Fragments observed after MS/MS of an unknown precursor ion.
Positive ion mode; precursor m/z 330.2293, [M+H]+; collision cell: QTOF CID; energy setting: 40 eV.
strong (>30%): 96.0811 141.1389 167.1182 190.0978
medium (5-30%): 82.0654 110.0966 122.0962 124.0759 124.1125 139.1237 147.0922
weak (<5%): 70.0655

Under [M+H]+, neutral M equals 330.2293 - 1.0073 = 329.2220 Da.
11 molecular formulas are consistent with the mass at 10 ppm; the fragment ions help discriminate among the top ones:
C18H27N5O +1.4 ppm, 100%
C15H28FN5O2 -2.1 ppm, 87%
C16H32N3O2P -3.6 ppm, 87%
C17H32ClN3O -4.2 ppm, 87%
Going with C18H27N5O here - most fragments fit it, +1.4 ppm off, RDBE 8.
Subformula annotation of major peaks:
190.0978 C10H12N3O+, loss of C8H16N2
167.1182 C9H15N2O+, loss of C9H13N3
141.1389 C8H17N2+, loss of C10H11N3O
124.1125 C8H14N+, loss of C10H14N4O
96.0811 C6H10N+, loss of C12H18N4O
Substructures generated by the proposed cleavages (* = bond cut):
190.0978 *C(=O)NCCc1cnc(C2CC2)nc1
167.1182 *C(=O)N1CCC2CCN(C)CC21
141.1389 *N1CCC2CCN(C)CC21
124.1125 *CCC1CCN(C)CC1*
Identity: N-[2-(2-cyclopropylpyrimidin-5-yl)ethyl]-6-methyl-octahydro-1H-pyrrolo[2,3-c]pyridine-1-carboxamide, C18H27N5O, structure CN1CCC2CCN(C(=O)NCCc3cnc(C4CC4)nc3)C2C1.
